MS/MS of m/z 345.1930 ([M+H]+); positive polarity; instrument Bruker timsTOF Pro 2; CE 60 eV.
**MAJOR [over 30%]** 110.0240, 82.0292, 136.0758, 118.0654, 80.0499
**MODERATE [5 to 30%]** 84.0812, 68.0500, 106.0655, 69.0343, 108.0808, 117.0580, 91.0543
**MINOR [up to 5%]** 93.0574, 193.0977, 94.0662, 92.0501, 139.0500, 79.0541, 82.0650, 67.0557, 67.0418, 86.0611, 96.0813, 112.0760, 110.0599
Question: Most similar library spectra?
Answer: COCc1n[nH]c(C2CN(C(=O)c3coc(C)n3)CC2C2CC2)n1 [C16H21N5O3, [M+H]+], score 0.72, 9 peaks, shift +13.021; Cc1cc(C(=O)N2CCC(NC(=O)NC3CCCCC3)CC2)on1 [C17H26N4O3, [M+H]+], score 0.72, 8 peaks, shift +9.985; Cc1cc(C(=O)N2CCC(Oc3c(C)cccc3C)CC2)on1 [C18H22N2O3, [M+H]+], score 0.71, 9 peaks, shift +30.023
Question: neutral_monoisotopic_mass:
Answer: 344.1848
Question: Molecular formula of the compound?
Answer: C18H24N4O3
Question: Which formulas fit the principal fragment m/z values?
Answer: 136.0758 C8H10NO+; 118.0654 C8H8N+; 110.0240 C5H4NO2+; 82.0292 C4H4NO+; 80.0499 C5H6N+
Question: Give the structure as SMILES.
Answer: Cc1cc(C(=O)N2CCCC(NC(=O)CCCn3cccc3)C2)on1
Question: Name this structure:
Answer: N-[(3R)-1-(3-methyl-1,2-oxazole-5-carbonyl)piperidin-3-yl]-4-(1H-pyrrol-1-yl)butanamide
